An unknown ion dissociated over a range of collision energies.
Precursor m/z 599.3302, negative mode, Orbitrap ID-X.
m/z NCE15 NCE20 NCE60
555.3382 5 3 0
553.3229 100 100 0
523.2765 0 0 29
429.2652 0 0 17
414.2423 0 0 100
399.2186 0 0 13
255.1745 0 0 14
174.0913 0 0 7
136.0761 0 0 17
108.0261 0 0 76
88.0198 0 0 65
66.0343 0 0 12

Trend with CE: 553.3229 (C33H43F2N2O3-) dominant early, 414.2423 (C28H32NO2-) dominant late.
What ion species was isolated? [M+HCOO]-. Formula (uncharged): C33H44F2N2O3. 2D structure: CC1(C)CCC2(NC(=O)C(C)(F)F)CCC3(C)C(C(=O)C=C4C5(C)C=C(C#N)C(=O)C(C)(C)C5CCC43C)C2C1. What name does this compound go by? Omaveloxolone.
